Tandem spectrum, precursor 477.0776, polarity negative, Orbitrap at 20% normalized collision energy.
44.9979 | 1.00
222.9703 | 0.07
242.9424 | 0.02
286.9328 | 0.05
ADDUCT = [M+HCOO]-
NEUTRAL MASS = 432.0797
FORMULA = C19H21BrN4O3
GROUPS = amide; lactam; methoxy; benzene ring; pyrazole; aryl bromide
SMILES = COc1ccc(N2CC(C(=O)N3CC(Cn4cc(Br)cn4)C3)CC2=O)cc1
